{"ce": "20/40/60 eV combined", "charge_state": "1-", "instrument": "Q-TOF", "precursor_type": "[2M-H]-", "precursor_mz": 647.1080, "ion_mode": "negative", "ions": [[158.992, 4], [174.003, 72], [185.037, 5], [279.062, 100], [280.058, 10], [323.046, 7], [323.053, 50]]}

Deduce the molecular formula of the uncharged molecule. C14H13FN2O4S. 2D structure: CC(NS(=O)(=O)c1ccc(F)c(C(=O)O)c1)c1ccccn1.
